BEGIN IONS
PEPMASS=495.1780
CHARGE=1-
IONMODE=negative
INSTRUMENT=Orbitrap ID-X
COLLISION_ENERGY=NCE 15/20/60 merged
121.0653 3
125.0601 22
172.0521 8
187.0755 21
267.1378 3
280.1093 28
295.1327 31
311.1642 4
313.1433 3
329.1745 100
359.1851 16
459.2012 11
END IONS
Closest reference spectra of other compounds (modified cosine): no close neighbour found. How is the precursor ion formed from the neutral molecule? [M+Cl]-. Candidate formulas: C25H32O8 (-2.4 ppm), C23H31F3O6 (+2.9 ppm), C13H29F5N6O6 (+3.7 ppm), C18H32N6O6S (-3.9 ppm), C14H28F4N10OS (-4.0 ppm); 95 CHNOPSFCl formulas within 5 ppm. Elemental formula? C25H32O8. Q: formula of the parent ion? C25H32ClO8-. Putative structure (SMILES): CC12C=CC(=O)C=C1CCC1C2C(O)CC2(C)C1CCC2(O)C(=O)COC(=O)CCC(=O)O. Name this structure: Prednisolone hemisuccinate.
